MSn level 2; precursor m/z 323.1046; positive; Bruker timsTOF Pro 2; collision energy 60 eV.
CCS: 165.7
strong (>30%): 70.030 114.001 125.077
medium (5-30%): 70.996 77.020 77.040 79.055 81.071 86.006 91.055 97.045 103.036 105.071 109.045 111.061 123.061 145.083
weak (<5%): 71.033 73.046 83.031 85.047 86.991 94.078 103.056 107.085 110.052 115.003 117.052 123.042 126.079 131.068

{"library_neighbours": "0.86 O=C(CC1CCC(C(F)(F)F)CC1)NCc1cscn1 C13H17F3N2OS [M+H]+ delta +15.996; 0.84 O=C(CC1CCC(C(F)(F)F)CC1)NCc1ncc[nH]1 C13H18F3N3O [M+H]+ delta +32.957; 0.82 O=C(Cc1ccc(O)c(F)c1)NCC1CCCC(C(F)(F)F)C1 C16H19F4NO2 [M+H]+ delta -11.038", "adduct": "[M+H]+", "neutral_mass": "322.0963", "candidate_formulas": "C7H17ClF2N6O4 (+1.7 ppm), C13H17F3N2O2S (+3.2 ppm), C8H20F2N4O3S2 (+8.8 ppm), C18H17F3S (-9.3 ppm); 69 CHNOPSFCl formulas within 10 ppm", "formula": "C13H17F3N2O2S", "fragments": "109.045 C7H6F+; 97.045 C6H6F+; 70.030 C3H4NO+", "smiles": "O=C(CC1CCC(C(F)(F)F)CC1)NCc1csc(=O)[nH]1", "name": "N-[(2-oxo-2,3-dihydro-1,3-thiazol-4-yl)methyl]-2-[4-(trifluoromethyl)cyclohexyl]acetamide"}
